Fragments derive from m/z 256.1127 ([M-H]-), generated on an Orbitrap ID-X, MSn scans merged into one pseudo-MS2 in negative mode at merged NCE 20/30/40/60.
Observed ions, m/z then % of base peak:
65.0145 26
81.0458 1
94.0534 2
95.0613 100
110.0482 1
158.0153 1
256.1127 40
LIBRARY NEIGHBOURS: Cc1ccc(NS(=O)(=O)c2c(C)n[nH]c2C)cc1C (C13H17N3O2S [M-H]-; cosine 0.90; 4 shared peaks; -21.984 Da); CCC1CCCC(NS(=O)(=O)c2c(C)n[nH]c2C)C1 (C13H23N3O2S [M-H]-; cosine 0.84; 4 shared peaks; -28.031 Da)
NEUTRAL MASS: 257.1198
FORMULA: C11H19N3O2S
FRAGMENTS: 95.0613 C5H7N2-
GROUPS: sulfonamide, pyrazole
SMILES: Cc1n[nH]c(C)c1S(=O)(=O)NCC1CCCC1
